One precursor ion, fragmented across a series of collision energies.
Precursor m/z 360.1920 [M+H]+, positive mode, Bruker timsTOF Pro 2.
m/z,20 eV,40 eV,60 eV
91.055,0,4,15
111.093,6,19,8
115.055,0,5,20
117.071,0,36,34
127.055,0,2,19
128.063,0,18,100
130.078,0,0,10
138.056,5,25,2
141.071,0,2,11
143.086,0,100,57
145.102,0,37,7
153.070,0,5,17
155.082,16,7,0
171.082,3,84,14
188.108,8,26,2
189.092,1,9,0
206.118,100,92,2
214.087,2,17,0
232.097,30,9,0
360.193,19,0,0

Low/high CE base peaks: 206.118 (C12H16NO2+) / 128.063 (C10H8+).
FRAGMENTS	232.097 C13H14NO3+; 214.087 C13H12NO2+; 206.118 C12H16NO2+; 188.108 C12H14NO+; 171.082 C12H11O+; 155.082 C7H11N2O2+; 153.070 C12H9+; 145.102 C11H13+
FORMULA	C19H25N3O4
NAME	rac-2-(1-{[(1R,3S)-3-carbamoylcyclopentyl]carbamoyl}piperidin-4-yl)benzoic acid
SMILES	NC(=O)C1CCC(NC(=O)N2CCC(c3ccccc3C(=O)O)CC2)C1
